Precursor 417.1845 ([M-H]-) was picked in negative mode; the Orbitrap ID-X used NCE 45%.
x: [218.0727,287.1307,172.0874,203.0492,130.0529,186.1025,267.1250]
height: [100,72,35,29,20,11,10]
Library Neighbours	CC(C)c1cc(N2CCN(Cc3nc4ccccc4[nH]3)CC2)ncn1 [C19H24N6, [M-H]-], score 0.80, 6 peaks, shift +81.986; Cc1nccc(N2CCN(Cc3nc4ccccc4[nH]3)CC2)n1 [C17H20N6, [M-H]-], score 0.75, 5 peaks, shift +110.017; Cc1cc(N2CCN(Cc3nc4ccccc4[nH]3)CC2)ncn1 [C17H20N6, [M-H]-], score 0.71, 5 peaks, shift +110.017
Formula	C23H23FN6O
Fragments	267.1250 C15H15N4O-, 172.0874 C10H10N3-
Rdbe	15
Smiles	c1(N2CCN(Cc3nc4ccccc4[nH]3)CC2)ncnc(-c2ccc(OC)cc2)c1F
